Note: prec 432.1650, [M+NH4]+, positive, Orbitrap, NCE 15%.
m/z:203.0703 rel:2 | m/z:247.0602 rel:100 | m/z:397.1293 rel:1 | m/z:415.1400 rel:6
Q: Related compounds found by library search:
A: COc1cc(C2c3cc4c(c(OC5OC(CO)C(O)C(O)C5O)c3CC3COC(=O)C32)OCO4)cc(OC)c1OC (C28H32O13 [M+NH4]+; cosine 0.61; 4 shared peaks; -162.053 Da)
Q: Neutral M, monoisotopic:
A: 414.1315
Q: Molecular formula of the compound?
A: C22H22O8
Q: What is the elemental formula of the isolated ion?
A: C22H26NO8+
Q: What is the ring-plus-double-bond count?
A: 12
Q: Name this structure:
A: beta-Peltatin
Q: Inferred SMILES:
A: COc1cc(C2c3cc4c(c(O)c3CC3COC(=O)C32)OCO4)cc(OC)c1OC
